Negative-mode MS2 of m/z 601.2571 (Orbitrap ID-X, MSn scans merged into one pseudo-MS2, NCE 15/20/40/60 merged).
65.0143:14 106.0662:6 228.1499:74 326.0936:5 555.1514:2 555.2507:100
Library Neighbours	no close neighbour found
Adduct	[M+HCOO]-
Candidate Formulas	C31H33FN6O3 (-1.7 ppm), C22H42Cl2F4N4O3 (+3.4 ppm), C30H40ClF3O4 (+3.9 ppm), C30H37F5O4 (-4.1 ppm), C25H43F2O9P (-4.3 ppm); 200 CHNOPSFCl formulas within 5 ppm
Formula	C31H33FN6O3
Precursor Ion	C32H34FN6O5-
Fragments	555.2507 C31H32FN6O3-; 228.1499 C14H18N3-; 106.0662 C7H8N-
Rdbe	18
Class	Azoles / Pyrazoles
Smiles	Cc1ccc(-n2nc(C(C)(C)C)cc2NC(=O)NCc2cc(F)ccc2Oc2ccc3c(cnn3CCO)c2)cc1
Name	Pexmetinib
